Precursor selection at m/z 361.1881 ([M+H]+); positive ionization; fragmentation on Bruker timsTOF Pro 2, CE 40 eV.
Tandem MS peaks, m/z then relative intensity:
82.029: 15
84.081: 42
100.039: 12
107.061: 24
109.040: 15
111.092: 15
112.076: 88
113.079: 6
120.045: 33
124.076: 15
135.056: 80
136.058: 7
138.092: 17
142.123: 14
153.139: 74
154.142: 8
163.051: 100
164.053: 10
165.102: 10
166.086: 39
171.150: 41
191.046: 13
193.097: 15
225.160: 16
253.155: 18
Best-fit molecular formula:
C18H24N4O4
SMILES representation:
CCCNC(=O)C1CCCN(C(=O)CCc2nc(-c3ccoc3)no2)C1
